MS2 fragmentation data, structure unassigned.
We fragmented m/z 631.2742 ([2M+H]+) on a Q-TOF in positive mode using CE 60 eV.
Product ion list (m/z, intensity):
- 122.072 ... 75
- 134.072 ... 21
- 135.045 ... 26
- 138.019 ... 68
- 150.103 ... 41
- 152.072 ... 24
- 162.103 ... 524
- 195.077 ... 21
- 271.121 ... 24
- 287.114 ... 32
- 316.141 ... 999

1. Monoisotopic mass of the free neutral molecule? 315.1331
2. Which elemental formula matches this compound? C15H17N5O3
3. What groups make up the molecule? amide, furan
4. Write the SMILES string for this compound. N(Cc1nnc(C2CC2)n1C1CC1)C(=O)c1ccc(C(N)=O)o1
5. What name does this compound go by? N2-[(4,5-dicyclopropyl-4H-1,2,4-triazol-3-yl)methyl]furan-2,5-dicarboxamide
